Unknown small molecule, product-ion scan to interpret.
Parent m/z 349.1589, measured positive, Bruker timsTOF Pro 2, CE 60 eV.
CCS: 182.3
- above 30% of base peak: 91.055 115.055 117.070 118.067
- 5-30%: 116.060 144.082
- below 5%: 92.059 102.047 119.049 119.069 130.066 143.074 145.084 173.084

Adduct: [M+H]+
Formula: C18H24N2O3S
Name: 2-{[2-(4-methylphenyl)-1,3-oxazol-4-yl]methanesulfinyl}-N-(pentan-3-yl)acetamide
Smiles: CCC(CC)NC(=O)CS(=O)Cc1coc(-c2ccc(C)cc2)n1
